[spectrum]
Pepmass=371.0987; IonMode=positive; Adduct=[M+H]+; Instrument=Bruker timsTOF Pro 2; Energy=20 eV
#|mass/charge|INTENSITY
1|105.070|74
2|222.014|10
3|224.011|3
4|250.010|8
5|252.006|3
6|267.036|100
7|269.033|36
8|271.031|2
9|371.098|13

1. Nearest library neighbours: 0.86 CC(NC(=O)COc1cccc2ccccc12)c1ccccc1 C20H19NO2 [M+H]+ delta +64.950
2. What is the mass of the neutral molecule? 370.0907
3. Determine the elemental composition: C20H19ClN2OS
4. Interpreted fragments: 267.036 C12H12ClN2OS+; 250.010 C12H9ClNOS+; 222.014 C11H9ClNS+; 105.070 C8H9+
5. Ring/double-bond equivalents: 12
6. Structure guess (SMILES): CC(NC(=O)Cc1csc(Cc2cccc(Cl)c2)n1)c1ccccc1
